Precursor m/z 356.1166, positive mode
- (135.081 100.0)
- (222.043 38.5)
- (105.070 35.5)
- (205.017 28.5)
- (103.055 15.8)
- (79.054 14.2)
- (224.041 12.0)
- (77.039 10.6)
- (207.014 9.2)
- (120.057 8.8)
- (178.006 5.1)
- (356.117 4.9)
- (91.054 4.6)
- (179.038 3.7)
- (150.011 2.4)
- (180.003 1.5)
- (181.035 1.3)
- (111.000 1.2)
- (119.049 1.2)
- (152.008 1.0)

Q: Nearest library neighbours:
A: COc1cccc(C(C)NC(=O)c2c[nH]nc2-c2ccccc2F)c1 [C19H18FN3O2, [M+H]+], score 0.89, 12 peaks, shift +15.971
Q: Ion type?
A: [M+H]+
Q: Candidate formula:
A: C19H18ClN3O2
Q: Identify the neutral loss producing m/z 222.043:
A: C9H10O
Q: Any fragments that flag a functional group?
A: 91.054 = benzyl/tropylium, 77.039 = phenyl
Q: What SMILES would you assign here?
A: COc1cccc(C(C)NC(=O)c2c[nH]nc2-c2ccc(Cl)cc2)c1
Q: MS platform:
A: Bruker timsTOF Pro 2
Q: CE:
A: stepped 20/40/60 eV
Q: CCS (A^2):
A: 183.4
